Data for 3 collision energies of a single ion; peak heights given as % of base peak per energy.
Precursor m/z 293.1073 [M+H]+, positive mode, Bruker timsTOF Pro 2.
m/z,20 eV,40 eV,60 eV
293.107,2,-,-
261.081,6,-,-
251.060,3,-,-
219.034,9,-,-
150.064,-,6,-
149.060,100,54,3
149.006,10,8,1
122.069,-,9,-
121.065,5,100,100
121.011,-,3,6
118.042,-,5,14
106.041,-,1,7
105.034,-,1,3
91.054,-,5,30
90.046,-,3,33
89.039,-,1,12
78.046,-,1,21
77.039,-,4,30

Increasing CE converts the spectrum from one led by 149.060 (C9H9O2+) to one led by 121.065 (C8H9O+).
Fragments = 149.060 C9H9O2+; 149.006 C8H5OS+; 121.065 C8H9O+; 91.054 C7H7+; 90.046 C7H6+; 89.039 C7H5+; 78.046 C6H6+; 77.039 C6H5+
Formula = C13H16N4O2S
Smiles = COC(=O)c1ccc(CSc2nnnn2C(C)C)cc1
Name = methyl 4-({[1-(propan-2-yl)-1H-1,2,3,4-tetrazol-5-yl]sulfanyl}methyl)benzoate
